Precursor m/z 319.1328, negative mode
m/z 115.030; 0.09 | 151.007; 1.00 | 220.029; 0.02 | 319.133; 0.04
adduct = [M-H]-
candidate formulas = C16H21ClN4O (-1.0 ppm), C19H22F2S (-3.0 ppm), C8H22ClFN6O4 (+8.0 ppm), C12H16F4N6 (+8.8 ppm), C11H21FN6O2S (-9.4 ppm); 44 CHNOPSFCl formulas within 10 ppm
formula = C16H21ClN4O
smiles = CC(C)N1CCC(NC(=O)c2n[nH]c3ccc(Cl)cc23)CC1
instrument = Bruker timsTOF Pro 2
collision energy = 40 eV
ccs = 185.6
